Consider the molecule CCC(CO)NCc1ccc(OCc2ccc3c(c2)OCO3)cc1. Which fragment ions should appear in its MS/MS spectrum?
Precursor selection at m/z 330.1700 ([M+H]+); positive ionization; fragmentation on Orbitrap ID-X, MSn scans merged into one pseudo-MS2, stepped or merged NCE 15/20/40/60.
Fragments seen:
strong (>30%): 135.0441 [C8H7O2+] 51.0229 [C4H3+]
medium (5-30%): 77.0385 [C6H5+] 95.0491 [C6H7O+] 105.0335 [C7H5O+] 79.0542 [C6H7+]
weak (<5%): 53.0386 [C4H5+]
